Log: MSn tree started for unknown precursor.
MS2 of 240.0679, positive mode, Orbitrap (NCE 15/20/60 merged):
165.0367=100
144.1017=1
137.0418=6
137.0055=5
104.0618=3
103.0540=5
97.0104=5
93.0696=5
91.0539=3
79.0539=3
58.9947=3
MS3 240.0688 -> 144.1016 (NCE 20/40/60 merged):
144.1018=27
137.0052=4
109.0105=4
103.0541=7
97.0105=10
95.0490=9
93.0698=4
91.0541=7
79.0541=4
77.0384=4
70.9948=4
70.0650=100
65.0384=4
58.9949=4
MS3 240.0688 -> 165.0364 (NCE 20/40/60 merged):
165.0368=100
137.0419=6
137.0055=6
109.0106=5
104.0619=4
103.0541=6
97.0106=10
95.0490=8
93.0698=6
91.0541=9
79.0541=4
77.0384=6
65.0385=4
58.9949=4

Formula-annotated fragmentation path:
C11H14NO3S+ -(C2H5NO2)-> C9H9OS+
ADDUCT: [M+H]+
FORMULA: C11H13NO3S
SMILES: O=C(O)CNC(=O)c1cc2c(s1)CCCC2
